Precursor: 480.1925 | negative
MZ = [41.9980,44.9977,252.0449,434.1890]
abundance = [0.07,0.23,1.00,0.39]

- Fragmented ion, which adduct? [M+HCOO]-
- Neutral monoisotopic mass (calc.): 435.1940
- Possible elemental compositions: C20H29N5O4S (+0.6 ppm), C25H26FN3O3 (-3.5 ppm), C16H28F2N7O3P (-3.8 ppm); 71 CHNOPSFCl formulas within 5 ppm
- Predicted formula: C20H29N5O4S
- Loss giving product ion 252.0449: C11H20N2O3
- Is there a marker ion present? 41.9980 = cyanate
- Groups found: amide, tertiary amine, sulfonamide, benzene ring
- Structure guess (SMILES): CN(CCNC(=O)c1nnc(-c2ccc(S(=O)(=O)N(C)C)cc2)o1)C1CCCCC1
- Common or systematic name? N-{2-[CYCLOHEXYL(METHYL)AMINO]ETHYL}-5-[4-(DIMETHYLSULFAMOYL)PHENYL]-1,3,4-OXADIAZOLE-2-CARBOXAMIDE
- Instrument: Orbitrap ID-X
- Which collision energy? NCE 15
